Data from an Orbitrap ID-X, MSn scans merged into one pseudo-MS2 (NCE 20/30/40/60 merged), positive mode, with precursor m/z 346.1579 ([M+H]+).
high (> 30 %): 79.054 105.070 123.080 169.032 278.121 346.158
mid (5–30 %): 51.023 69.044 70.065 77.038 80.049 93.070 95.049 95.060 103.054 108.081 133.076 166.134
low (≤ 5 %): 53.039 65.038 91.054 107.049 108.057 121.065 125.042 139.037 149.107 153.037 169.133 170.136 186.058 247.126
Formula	C18H23N3O2S
Smiles	Cc1ccc(S(=O)(=O)N2C3CCC2CC(n2ccnc2)C3)c(C)c1
